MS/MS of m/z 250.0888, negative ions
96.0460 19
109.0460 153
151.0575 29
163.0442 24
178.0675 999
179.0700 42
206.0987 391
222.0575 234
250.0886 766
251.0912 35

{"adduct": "[M-H]-", "neutral_mass": "251.0958", "candidate_formulas": "C13H14FNO3 (+1.2 ppm), C10H19Cl2N3 (+1.9 ppm), C8H18ClN5S (-4.3 ppm), C8H14F5NO2 (+6.4 ppm), C13H17NO2S (-7.7 ppm); 16 CHNOPSFCl formulas within 10 ppm", "formula": "C13H14FNO3", "rdbe": "7", "smiles": "Cc1ccc(C(=O)NC2(C(=O)O)CCC2)cc1F", "instrument": "Bruker timsTOF Pro 2", "collision_energy": "20 eV", "ccs": "161.3"}
